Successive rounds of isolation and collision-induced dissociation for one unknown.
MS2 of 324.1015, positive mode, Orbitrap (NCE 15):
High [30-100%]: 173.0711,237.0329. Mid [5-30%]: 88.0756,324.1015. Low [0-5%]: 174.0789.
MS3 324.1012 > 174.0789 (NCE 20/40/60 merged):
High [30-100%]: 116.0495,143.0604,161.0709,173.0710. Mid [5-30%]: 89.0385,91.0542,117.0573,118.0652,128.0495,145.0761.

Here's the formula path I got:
C14H18N3O4S+ -(C4H8NO3S)-> C10H10N2O+
Name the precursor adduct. [M+H]+. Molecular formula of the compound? C14H17N3O4S. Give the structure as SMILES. COc1ccc2cccc(NS(=O)(=O)N3CCOCC3)c2n1.
